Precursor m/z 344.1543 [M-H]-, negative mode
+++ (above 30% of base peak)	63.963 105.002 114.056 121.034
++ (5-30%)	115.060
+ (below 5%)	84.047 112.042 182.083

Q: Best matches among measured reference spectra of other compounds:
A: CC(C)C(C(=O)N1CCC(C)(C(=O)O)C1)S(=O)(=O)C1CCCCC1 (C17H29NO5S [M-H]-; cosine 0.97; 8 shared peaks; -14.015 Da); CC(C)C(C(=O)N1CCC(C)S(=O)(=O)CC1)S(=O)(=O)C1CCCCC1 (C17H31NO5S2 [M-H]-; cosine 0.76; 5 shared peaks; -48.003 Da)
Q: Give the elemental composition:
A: C16H27NO5S
Q: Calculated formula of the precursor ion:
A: C16H26NO5S-
Q: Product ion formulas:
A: 114.056 C5H8NO2-, 105.002 C3H5O2S-, 63.963 O2S-
Q: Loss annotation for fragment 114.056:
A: C11H18O3S
Q: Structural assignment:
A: CC(C)C(C(=O)N1CCC(C(=O)O)C1)S(=O)(=O)C1CCCCC1
Q: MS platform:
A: Bruker timsTOF Pro 2
Q: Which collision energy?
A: 60 eV
Q: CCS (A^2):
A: 177.0
